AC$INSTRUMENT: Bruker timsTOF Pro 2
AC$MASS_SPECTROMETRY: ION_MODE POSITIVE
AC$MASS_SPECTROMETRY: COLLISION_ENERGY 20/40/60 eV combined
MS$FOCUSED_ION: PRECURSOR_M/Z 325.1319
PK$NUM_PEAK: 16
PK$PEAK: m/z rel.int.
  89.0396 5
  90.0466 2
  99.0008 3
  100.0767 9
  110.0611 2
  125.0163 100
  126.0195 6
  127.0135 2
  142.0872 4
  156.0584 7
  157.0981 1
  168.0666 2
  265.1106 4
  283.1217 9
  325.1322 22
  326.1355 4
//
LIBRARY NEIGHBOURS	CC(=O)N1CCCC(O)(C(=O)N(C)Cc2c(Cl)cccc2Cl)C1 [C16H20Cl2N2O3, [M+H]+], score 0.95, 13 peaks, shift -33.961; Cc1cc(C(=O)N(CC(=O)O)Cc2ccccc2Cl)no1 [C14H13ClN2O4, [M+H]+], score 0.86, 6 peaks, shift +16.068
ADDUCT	[M+H]+
FORMULA	C16H21ClN2O3
FRAGMENTS	283.1217 C14H20ClN2O2+; 265.1106 C14H18ClN2O+; 156.0584 C8H11ClN+; 142.0872 C7H12NO2+; 125.0163 C7H6Cl+; 100.0767 C5H10NO+; 89.0396 C7H5+
GROUPS	amide, alcohol, benzene ring, piperidine, aryl chloride
SMILES	CC(=O)N1CCCC(O)(C(=O)N(C)Cc2ccccc2Cl)C1
